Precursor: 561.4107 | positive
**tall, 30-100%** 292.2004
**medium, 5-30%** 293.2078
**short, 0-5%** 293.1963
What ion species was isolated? [2M+Na]+. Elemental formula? C14H27N3O2. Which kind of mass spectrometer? Bruker timsTOF Pro 2. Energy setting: 20 eV. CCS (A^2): 256.1.
